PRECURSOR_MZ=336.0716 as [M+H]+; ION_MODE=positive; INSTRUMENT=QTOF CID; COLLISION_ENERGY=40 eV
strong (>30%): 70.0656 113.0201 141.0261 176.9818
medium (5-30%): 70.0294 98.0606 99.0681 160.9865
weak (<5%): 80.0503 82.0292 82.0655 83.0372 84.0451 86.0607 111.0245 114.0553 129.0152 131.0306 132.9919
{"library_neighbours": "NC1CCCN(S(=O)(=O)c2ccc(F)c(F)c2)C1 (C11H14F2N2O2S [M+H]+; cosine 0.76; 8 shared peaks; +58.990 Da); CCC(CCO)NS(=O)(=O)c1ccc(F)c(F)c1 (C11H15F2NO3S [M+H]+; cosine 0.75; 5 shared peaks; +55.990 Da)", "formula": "C13H15F2NO5S", "fragments": "160.9865 C6H3F2OS+, 113.0201 C6H3F2+, 99.0681 C5H9NO+, 98.0606 C5H8NO+, 70.0656 C4H8N+", "smiles": "COC(=O)C1CN(S(=O)(=O)c2ccc(F)c(F)c2)CC(C)O1"}
